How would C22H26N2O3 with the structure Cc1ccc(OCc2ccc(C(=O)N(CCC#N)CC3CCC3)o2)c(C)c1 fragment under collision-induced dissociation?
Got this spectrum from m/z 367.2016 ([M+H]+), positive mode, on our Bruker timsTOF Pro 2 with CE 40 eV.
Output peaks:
81.0337; 100 "C5H5O+"
108.0212; 50 "C6H4O2+"
136.0401; 11
148.0402; 11 "C8H6NO2+"
125.0479; 10
178.0739; 7 "C9H10N2O2+"
149.0717; 6 "C8H9N2O+"
80.0256; 6 "C5H4O+"
CCS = 189.9
